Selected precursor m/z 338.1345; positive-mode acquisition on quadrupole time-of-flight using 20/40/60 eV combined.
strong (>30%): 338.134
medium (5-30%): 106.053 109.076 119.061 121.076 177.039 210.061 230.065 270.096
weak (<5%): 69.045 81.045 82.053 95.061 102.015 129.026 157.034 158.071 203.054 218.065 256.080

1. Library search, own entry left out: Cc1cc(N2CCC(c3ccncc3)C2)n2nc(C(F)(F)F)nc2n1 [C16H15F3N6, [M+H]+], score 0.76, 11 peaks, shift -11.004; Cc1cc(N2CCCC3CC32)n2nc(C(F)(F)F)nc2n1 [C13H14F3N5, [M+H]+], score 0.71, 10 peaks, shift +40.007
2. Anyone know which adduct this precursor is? [M+H]+
3. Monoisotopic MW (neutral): 337.1263
4. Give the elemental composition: C14H14F3N7
5. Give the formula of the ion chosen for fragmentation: C14H15F3N7+
6. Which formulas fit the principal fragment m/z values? 270.096 C11H11F3N5+; 230.065 C8H7F3N5+; 121.076 C7H9N2+; 119.061 C7H7N2+; 109.076 C6H9N2+
7. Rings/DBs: 10
8. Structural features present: pyrrolidine; imidazole; pyrimidine; trifluoromethyl
9. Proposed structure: Cc1cc(N2CCC(c3ncc[nH]3)C2)n2nc(C(F)(F)F)nc2n1
10. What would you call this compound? 2-{1-[5-methyl-2-(trifluoromethyl)-[1,2,4]triazolo[1,5-a]pyrimidin-7-yl]pyrrolidin-3-yl}-1H-imidazole
